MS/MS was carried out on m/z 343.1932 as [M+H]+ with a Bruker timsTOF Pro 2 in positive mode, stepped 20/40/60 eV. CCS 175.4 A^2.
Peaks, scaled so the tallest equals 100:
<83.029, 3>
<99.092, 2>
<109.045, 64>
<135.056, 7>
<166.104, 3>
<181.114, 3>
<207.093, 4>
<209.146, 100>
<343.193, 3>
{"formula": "C19H23FN4O", "smiles": "O=C(NCc1cccnc1)N1CCCN(Cc2ccccc2F)CC1", "name": "4-[(2-fluorophenyl)methyl]-N-[(pyridin-3-yl)methyl]-1,4-diazepane-1-carboxamide"}
